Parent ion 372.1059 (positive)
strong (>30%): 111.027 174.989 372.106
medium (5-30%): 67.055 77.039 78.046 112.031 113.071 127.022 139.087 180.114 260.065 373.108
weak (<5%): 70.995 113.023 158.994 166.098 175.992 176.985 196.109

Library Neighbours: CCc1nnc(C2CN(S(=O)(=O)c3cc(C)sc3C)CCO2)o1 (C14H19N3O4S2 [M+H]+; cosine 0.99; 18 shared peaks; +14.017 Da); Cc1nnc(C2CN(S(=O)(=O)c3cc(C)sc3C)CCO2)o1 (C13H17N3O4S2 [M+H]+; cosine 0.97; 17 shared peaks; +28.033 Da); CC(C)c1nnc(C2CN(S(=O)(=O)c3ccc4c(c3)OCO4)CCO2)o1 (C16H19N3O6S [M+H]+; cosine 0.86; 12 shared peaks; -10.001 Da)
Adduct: [M+H]+
Formula: C15H21N3O4S2
Fragments: 174.989 C6H7O2S2+, 113.071 C5H9N2O+, 111.027 C6H7S+
Name: 4-[(2,5-dimethylthiophen-3-yl)sulfonyl]-2-[5-(propan-2-yl)-1,3,4-oxadiazol-2-yl]morpholine
Smiles: Cc1cc(S(=O)(=O)N2CCOC(c3nnc(C(C)C)o3)C2)c(C)s1
Instrument: Bruker timsTOF Pro 2
Collision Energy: stepped 20/40/60 eV
Ccs: 183.8
